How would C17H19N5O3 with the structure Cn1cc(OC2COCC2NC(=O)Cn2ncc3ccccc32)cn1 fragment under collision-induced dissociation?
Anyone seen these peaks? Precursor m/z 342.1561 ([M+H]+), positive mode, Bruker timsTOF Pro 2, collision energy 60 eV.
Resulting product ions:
77.040 | 0.35 [C6H5+]; 102.047 | 0.03; 103.055 | 0.35; 104.051 | 0.37; 107.014 | 0.04 [C6H3O2+]; 111.057 | 0.02 [C5H7N2O+]; 131.061 | 1.00 [C8H7N2+]; 135.045 | 0.03; 163.040 | 0.03
